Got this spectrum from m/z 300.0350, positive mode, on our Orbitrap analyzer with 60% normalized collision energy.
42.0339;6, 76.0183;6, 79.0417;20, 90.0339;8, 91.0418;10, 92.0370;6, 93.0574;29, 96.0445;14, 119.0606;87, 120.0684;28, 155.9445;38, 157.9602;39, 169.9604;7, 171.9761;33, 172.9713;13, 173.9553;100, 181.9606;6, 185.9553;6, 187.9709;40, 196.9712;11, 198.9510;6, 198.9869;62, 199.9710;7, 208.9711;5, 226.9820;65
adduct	[M+H]+
formula	C11H14BrN3O2
smiles	CN(C)c1ncc(Br)cc1C(=O)N1CC(O)C1
